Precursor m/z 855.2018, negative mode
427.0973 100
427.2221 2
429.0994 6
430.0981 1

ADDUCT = [2M-H]-
NEUTRAL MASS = 428.1042
FORMULA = C21H20N2O6S
INSTRUMENT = Bruker timsTOF Pro 2
COLLISION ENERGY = 20 eV
CCS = 272.0
